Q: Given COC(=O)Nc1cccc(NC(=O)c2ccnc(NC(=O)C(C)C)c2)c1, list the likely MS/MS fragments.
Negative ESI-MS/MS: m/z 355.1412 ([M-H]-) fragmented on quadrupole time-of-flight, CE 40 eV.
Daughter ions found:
MAJOR (> 30 %)	253.0736
MODERATE (5–30 %)	159.0203, 93.0461, 163.0878, 323.1164, 285.1009
MINOR (≤ 5 %)	225.0782, 191.0461
